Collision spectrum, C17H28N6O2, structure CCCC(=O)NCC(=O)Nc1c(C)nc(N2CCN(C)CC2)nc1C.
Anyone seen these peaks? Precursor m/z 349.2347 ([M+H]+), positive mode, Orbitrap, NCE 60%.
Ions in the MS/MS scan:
intense [above 30% of base peak]:
222.1350 [C10H16N5O+] / 177.1135 [C9H13N4+] / 165.1135 [C8H13N4+]
moderate [5-30%]:
292.1768 [C14H22N5O2+] / 235.1555 [C12H19N4O+] / 191.0926 [C9H11N4O+] / 187.0977 [C10H11N4+] / 84.0807 [C5H10N+]
